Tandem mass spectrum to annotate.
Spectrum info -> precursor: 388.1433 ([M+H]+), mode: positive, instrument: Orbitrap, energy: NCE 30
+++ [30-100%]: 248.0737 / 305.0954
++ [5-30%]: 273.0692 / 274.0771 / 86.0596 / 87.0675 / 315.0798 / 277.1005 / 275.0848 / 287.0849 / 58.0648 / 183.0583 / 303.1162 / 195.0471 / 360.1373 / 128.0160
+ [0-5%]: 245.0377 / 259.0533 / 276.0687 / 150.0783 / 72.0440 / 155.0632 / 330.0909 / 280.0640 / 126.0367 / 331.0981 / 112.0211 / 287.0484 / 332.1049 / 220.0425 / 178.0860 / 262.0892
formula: C18H21N5O3S
smiles: c1(-c2cn(CC(=O)NCC)nn2)csc(-c2ccc(OCC)c(OC)c2)n1
